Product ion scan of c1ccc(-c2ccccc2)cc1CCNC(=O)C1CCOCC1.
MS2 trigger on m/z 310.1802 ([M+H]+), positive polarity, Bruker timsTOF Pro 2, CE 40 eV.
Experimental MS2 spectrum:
67.0546	12	C5H7+
85.0650	20	C5H9O+
103.0544	2	C8H7+
141.0696	3
153.0702	5	C12H9+
165.0703	21	C13H9+
166.0782	45	C13H10+
178.0780	2	C14H10+
179.0859	31	C14H11+
181.1017	100	C14H13+
CCS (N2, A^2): 174.9
